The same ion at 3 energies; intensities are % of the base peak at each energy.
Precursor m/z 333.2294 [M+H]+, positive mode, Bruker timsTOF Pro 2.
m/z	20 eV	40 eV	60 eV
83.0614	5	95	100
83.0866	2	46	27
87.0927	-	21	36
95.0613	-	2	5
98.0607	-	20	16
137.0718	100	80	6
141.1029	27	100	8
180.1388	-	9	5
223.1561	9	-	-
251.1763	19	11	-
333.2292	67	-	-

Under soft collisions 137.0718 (C7H9N2O+) leads; under hard collisions 83.0614 (C4H7N2+) leads.
Formula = C18H28N4O2
Smiles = Cc1cnn(CCC(=O)N2CCN(C(=O)C3CCCCC3)CC2)c1
